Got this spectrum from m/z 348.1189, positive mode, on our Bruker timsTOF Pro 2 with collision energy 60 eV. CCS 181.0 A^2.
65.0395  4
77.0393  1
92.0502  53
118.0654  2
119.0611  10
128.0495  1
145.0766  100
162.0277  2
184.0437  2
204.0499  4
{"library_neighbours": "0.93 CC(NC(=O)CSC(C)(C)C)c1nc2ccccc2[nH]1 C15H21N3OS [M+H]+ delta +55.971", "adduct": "[M+H]+", "formula": "C15H12F3N7", "name": "N-[1-(1H-1,3-benzodiazol-2-yl)ethyl]-5-(trifluoromethyl)-[1,2,4]triazolo[1,5-a]pyrimidin-7-amine", "smiles": "CC(Nc1cc(C(F)(F)F)nc2ncnn12)c1nc2ccccc2[nH]1"}
